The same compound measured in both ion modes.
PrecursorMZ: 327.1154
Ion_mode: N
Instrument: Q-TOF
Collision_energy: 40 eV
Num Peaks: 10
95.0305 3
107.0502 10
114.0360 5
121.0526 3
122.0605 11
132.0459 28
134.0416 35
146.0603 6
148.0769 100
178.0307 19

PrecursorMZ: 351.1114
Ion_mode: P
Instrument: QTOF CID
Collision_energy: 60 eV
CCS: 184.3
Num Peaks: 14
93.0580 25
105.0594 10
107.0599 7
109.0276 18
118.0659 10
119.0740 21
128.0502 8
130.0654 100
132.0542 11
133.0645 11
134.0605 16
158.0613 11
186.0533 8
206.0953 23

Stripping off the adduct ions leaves 328.1227 from 327.1154 as [M-H]-, 328.1222 from 351.1114 as [M+Na]+.
Question: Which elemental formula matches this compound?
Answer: C18H17FN2O3
Question: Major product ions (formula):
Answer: from the [M+Na]+ precursor, 134.0605 C8H8NO+; 133.0645 C9H9O+; 132.0542 C7H9NaO+; 130.0654 C9H8N+
Question: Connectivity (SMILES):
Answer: Cc1ccc2c(c1)OCCN2C(=O)CNC(=O)c1cccc(F)c1
